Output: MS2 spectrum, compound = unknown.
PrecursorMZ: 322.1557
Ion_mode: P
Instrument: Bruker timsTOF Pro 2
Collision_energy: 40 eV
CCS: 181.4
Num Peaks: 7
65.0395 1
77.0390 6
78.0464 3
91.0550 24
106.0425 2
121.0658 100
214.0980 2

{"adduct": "[M+H]+", "precursor_ion": "C19H20N3O2+", "fragments": "121.0658 C8H9O+, 91.0550 C7H7+, 77.0390 C6H5+", "diagnostic_ions": "91.0550 = benzyl/tropylium, 77.0390 = phenyl", "formula": "C19H19N3O2", "smiles": "c1(-n2ccnc(NCc3cccc(OC)c3)c2=O)cccc(C)c1"}
